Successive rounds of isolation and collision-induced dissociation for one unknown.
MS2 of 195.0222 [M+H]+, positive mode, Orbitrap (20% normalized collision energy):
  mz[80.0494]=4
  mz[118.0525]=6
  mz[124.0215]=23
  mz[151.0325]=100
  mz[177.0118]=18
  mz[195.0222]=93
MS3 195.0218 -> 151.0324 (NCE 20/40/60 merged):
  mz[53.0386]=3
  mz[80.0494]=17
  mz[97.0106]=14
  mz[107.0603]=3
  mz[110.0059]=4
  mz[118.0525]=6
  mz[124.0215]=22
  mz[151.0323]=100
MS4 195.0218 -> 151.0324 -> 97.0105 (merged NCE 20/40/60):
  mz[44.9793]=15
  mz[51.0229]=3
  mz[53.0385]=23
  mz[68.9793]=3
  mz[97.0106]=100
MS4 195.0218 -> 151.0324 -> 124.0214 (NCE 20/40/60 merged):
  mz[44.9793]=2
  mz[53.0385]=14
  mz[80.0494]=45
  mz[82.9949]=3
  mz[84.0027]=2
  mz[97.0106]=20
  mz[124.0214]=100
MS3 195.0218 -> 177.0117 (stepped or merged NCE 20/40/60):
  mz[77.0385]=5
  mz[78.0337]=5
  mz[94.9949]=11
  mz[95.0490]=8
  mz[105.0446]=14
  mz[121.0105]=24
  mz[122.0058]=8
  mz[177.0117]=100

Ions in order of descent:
C8H7N2O2S+ -(CO2)-> C7H7N2S+ -(C2H2N2)-> C5H5S+
C8H7N2O2S+ -(CO2)-> C7H7N2S+ -(CHN)-> C6H6NS+
C8H7N2O2S+ -(H2O)-> C8H5N2OS+
formula	C8H6N2O2S
smiles	O=C(O)c1ccc(-c2ccn[nH]2)s1
